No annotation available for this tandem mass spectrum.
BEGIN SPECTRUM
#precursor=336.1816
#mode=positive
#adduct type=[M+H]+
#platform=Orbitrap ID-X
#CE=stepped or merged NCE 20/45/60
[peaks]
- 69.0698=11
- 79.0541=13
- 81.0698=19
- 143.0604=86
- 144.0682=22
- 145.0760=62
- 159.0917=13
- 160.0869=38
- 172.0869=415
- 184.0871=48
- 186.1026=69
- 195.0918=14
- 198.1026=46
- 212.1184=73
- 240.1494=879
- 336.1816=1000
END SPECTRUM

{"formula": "C19H21N5O", "smiles": "Cc1nnc(N2CCC(COc3cnccn3)CC2)c2ccccc12"}
